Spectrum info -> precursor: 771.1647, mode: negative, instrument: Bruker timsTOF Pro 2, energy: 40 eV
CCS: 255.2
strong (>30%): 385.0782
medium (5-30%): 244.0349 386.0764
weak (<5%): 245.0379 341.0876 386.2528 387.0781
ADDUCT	[2M-H]-
FORMULA	C18H15FN4O3S
GROUPS	carboxylic acid, amide, benzene ring, pyrrolidine, thiophene, aryl fluoride
SMILES	c1ccc(-c2nc(C(=O)N3CCCC3C(=O)O)nn2-c2ccc(F)cc2)s1
